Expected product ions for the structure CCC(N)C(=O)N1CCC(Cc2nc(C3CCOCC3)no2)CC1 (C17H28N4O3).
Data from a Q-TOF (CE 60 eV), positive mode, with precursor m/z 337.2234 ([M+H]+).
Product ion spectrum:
intense (> 30 %):
82.0655
moderate (5–30 %):
80.0499; 83.0496; 110.0605; 126.0926; 127.0876
faint (≤ 5 %):
67.0420; 82.0289; 98.0966
CCS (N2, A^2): 175.9
